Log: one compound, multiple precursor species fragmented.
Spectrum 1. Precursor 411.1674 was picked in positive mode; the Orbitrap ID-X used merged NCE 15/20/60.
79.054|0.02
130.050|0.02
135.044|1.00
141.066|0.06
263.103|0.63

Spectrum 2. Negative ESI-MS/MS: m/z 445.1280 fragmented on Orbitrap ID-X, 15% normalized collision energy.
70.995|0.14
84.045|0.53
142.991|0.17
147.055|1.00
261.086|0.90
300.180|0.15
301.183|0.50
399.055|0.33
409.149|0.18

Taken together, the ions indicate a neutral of 410.1601 from 411.1674 as [M+H]+; 410.1586 from 445.1280 as [M+Cl]-.
- Which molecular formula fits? C21H22N4O5
- Major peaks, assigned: from the [M+H]+ precursor, 263.103 C13H15N2O4+, 141.066 C6H9N2O2+, 135.044 C8H7O2+
- Which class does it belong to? Amino acids, peptides, and analogues
- Connectivity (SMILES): O=C(CCCNC(=O)N1CC(=O)Nc2ccccc21)NCc1ccc2c(c1)OCO2
